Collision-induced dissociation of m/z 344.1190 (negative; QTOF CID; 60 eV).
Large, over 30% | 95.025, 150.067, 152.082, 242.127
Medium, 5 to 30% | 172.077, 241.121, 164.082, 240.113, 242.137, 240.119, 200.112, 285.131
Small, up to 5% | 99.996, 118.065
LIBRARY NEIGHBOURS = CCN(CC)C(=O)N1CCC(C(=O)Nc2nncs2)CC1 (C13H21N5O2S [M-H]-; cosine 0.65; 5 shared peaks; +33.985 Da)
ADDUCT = [M-H]-
FORMULA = C16H19N5O2S
NAME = 1-[carbamoyl(phenyl)methyl]-N-(1,3,4-thiadiazol-2-yl)piperidine-3-carboxamide
SMILES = NC(=O)C(c1ccccc1)N1CCCC(C(=O)Nc2nncs2)C1
